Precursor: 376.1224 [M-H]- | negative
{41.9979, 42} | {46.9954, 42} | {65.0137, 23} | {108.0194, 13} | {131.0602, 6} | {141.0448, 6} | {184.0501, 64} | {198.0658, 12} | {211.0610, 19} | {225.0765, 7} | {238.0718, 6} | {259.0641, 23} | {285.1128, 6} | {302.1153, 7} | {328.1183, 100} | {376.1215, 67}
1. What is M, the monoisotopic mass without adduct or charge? 377.1310
2. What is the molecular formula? C20H19N5OS
3. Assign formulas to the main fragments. 328.1183 C19H14N5O-; 285.1128 C18H13N4-; 238.0718 C12H8N5O-; 225.0765 C12H9N4O-; 141.0448 C9H5N2-; 131.0602 C8H7N2-; 46.9954 CH3S-
4. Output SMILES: CSc1nn(Cc2ccccc2)c(N)c1-c1nc(-c2cccc(C)c2)no1
5. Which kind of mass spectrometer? Orbitrap ID-X
6. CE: NCE 20/30/60 merged
